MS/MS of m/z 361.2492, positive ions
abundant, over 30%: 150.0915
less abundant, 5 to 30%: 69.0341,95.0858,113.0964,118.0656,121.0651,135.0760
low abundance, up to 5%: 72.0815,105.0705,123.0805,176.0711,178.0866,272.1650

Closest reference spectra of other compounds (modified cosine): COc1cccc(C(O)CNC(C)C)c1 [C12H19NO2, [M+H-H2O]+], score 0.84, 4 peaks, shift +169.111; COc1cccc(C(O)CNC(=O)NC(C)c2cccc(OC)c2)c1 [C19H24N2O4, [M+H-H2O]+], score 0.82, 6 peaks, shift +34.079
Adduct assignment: [M+H]+
Neutral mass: 360.2413
Which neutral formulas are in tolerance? C14H32N8OS (-0.2 ppm), C21H32N2O3 (+1.8 ppm), C15H33N6O2P (+4.6 ppm), C26H32O (-9.4 ppm); 20 CHNOPSFCl formulas within 10 ppm
Deduce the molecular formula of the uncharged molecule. C21H32N2O3
Best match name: N-[2-(2-methoxyphenyl)-2-(pyrrolidin-1-yl)ethyl]-2-(propan-2-yl)oxolane-3-carboxamide
Identify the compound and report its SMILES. C1COC(C(C)C)C1C(=O)NCC(c1ccccc1OC)N1CCCC1
Which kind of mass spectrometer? Bruker timsTOF Pro 2
CE: 40 eV
Collision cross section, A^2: 190.8
